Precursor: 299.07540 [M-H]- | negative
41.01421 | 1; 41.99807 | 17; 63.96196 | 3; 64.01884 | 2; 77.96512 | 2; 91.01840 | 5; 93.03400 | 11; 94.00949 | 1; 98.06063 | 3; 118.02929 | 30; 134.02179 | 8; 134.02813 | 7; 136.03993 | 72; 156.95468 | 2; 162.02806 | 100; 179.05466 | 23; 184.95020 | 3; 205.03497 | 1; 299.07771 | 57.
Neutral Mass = 300.0834
Formula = C12H11F3N4O2
Fragments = 162.02806 C5H3F3N3-; 136.03993 C7H6NO2-; 118.02929 C7H4NO-
Groups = amide, phenol, benzene ring, trifluoromethyl
Smiles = CC(NC(=O)c1ccccc1O)c1nc(C(F)(F)F)n[nH]1
Instrument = Orbitrap ID-X
Collision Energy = merged NCE 20/30/60
